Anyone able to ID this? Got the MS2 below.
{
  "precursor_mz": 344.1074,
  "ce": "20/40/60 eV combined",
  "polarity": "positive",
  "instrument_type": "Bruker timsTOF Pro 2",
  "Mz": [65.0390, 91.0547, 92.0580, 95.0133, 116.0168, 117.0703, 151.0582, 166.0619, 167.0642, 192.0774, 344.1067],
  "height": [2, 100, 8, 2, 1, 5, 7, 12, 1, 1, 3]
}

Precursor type [M+H]+; M(neutral) = 344.1074 - 1.0073 = 343.1001 Da.
Of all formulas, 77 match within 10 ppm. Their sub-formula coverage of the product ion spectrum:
C12H12F3N7O2 -1.0 ppm, 100%
C10H17N9OS2 +1.1 ppm, 100%
C17H17N3O3S +3.1 ppm, 100%
On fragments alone C17H17N3O3S and C12H12F3N7O2 are a draw. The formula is C17H17N3O3S (+3.1 ppm, RDBE 11).
My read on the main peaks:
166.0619 C7H8N3O2+, loss of C10H10OS
151.0582 C9H11S+, loss of C8H7N3O3
91.0547 C7H7+, loss of C10H11N3O3S; benzyl/tropylium
Explained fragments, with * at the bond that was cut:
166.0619 *NCc1noc(-c2ccco2)n1
151.0582 *C(C)SCc1ccccc1
91.0547 *Cc1ccccc1
The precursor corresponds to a C17H17N3O3S species with structure CC(SCc1ccccc1)C(=O)NCc1noc(-c2ccco2)n1.
Stereochemistry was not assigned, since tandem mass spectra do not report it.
